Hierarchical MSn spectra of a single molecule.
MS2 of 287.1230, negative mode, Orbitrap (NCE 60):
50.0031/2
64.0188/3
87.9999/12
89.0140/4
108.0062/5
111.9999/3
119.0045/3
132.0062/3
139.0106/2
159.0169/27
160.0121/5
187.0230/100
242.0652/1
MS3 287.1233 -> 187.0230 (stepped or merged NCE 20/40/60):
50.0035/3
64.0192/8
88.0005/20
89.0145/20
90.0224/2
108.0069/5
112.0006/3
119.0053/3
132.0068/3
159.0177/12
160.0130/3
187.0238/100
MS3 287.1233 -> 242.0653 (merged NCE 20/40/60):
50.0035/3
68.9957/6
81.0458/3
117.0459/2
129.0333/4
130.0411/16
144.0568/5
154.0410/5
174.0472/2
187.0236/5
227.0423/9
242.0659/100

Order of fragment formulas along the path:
C11H14F3N6- -(C5H12N2)-> C6H2F3N4-
C11H14F3N6- -(C2H7N)-> C9H7F3N5-
ADDUCT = [M-H]-
FORMULA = C11H15F3N6
SMILES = CCN(C)CCNc1ccc2nnc(C(F)(F)F)n2n1
